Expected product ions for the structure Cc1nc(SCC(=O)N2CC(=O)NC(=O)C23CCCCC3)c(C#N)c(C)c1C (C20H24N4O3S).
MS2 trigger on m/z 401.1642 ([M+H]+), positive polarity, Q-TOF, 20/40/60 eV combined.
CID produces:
118.065 8 C8H8N+
145.076 17 C9H9N2+
147.092 5 C9H11N2+
191.065 100 C10H11N2S+
193.061 5 C9H9N2O3+
219.060 70 C11H11N2OS+
221.057 4
401.164 7 C20H25N4O3S+
CCS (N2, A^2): 198.5
